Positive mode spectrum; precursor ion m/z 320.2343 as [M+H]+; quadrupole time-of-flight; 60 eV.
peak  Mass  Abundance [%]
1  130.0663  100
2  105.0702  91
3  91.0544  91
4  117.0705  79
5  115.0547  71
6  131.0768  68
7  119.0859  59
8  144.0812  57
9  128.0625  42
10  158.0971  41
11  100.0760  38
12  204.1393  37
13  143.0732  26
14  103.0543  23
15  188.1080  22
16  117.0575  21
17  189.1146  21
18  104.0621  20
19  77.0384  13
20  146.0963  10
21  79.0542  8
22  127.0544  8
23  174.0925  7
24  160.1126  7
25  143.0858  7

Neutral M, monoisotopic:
319.2260
What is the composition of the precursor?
C18H30N3O2+
Which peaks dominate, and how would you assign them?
130.0663 C9H8N+; 105.0702 C8H9+; 91.0544 C7H7+
What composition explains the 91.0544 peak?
C7H7+
How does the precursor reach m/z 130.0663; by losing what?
C9H22N2O2
Any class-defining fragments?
100.0760 = methylene-morpholinium, 91.0544 = benzyl/tropylium
What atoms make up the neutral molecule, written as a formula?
C18H29N3O2
What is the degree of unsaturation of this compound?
6
Which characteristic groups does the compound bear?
amide; secondary amine; tertiary amine; benzene ring; morpholine
Enter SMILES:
Cc1ccccc1C(CN1CCOCC1)NCC(=O)NC(C)C
Can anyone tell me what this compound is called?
2-{[1-(2-methylphenyl)-2-(morpholin-4-yl)ethyl]amino}-N-(propan-2-yl)acetamide
